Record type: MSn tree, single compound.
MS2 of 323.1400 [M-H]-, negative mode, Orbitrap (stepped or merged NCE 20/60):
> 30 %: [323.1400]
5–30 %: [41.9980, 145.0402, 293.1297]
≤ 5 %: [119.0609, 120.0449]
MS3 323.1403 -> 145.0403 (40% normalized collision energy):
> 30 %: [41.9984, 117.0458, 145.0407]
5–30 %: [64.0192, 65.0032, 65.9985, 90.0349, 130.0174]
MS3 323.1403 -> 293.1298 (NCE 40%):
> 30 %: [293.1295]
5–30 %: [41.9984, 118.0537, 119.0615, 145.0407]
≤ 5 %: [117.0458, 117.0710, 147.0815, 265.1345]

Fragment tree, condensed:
C19H19N2O3- -(C11H14O2)-> C8H5N2O-
C19H19N2O3- -(CH2O)-> C18H17N2O2-
FORMULA: C19H20N2O3
SMILES: O=C(Nc1cnc2c(c1)COCC2)c1cccc(C2CCOC2)c1
